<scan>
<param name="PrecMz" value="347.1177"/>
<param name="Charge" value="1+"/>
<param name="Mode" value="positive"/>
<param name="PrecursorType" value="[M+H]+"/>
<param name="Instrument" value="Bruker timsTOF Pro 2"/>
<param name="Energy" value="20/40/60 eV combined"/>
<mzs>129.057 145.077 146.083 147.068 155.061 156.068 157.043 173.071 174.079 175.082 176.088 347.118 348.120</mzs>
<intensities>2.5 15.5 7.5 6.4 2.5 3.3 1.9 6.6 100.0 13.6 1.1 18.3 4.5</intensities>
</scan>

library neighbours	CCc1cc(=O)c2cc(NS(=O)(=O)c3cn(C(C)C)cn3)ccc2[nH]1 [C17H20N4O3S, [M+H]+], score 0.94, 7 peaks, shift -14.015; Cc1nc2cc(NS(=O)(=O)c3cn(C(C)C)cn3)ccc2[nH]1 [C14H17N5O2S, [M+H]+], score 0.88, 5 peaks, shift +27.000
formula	C16H18N4O3S
fragments	174.079 C10H10N2O+, 173.071 C10H9N2O+, 145.077 C9H9N2+
smiles	Cc1cc2cc(NS(=O)(=O)c3cn(C(C)C)cn3)ccc2[nH]c1=O
